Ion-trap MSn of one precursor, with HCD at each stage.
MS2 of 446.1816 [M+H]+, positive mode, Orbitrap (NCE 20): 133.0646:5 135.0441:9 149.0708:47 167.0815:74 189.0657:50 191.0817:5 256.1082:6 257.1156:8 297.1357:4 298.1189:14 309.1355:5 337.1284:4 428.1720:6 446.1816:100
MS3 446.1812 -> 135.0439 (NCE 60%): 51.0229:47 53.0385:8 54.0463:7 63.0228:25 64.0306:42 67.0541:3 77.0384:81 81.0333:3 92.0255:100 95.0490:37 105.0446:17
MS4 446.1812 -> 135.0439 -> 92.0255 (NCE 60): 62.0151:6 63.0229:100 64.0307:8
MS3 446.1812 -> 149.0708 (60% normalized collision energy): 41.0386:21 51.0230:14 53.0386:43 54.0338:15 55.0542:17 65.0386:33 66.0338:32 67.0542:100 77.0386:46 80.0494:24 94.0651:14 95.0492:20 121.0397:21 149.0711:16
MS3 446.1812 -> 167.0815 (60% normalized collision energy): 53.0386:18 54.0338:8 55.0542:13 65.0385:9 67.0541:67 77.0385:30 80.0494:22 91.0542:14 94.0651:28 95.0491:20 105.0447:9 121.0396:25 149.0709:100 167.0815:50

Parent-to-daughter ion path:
C24H24N5O4+ -(C16H17N5O2)-> C8H7O2+ -(C2H3O)-> C6H4O+
C24H24N5O4+ -(C16H15N3O3)-> C8H9N2O+
formula: C24H23N5O4
smiles: COc1ccc(-c2nnc(COc3ccc(NC(=O)c4n[nH]c5c4CCCC5)cc3)o2)cc1
name: N-(4-{[5-(4-methoxyphenyl)-1,3,4-oxadiazol-2-yl]methoxy}phenyl)-4,5,6,7-tetrahydro-1H-indazole-3-carboxamide
